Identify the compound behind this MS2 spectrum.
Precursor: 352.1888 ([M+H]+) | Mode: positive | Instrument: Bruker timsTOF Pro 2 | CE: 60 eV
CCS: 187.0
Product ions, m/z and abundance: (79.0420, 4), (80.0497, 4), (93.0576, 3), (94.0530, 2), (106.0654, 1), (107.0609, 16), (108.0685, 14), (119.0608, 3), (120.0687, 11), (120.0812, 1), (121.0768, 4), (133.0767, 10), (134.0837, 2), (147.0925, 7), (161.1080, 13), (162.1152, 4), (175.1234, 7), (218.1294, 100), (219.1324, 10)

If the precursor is [M+H]+, then M = 352.1888 - 1.0073 = 351.1815 Da.
Of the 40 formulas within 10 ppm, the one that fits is C18H21N7O (+2.2 ppm, RDBE 12).
Identify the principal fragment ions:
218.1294 C12H16N3O+, loss of C6H6N4
161.1080 C10H13N2+, loss of C8H9N5O
120.0687 C7H8N2+, loss of C11H14N5O
108.0685 C6H8N2+, loss of C12H14N5O
107.0609 C6H7N2+, loss of C12H15N5O
Structural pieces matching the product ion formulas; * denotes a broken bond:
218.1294 *C(=O)NCC1CCN(c2ccncc2)CC1
161.1080 *C1CCN(c2ccncc2)CC1
Note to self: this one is C1CN(c2ccncc2)CCC1CNC(=O)c1nc2nccc(C)n2n1, C18H21N7O.
